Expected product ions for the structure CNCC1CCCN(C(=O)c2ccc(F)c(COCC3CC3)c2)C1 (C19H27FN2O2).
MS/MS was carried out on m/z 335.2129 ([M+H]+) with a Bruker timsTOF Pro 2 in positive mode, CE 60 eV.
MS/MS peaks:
# Tall (>30%)
109.046 [C7H6F+] 137.040 [C8H6FO+]
# Medium (5-30%)
83.030 153.036 [C8H6FO2+] 107.030 [C7H4F+]
Ion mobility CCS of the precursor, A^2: 188.0
